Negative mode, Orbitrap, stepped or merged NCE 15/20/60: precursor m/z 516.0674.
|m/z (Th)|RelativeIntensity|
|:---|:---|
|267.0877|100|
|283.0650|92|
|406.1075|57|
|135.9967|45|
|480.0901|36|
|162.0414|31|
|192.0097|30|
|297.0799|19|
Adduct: [M+Cl]-
Neutral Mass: 481.0975
Formula: C23H20ClN5O3S
Fragments: 480.0901 C23H19ClN5O3S-
Name: N-(3-chloro-4-methoxyphenyl)-2-({3-[(4-methylphenyl)methyl]-4-oxo-3,4-dihydropteridin-2-yl}sulfanyl)acetamide
Smiles: COc1ccc(NC(=O)CSc2nc3nccnc3c(=O)n2Cc2ccc(C)cc2)cc1Cl
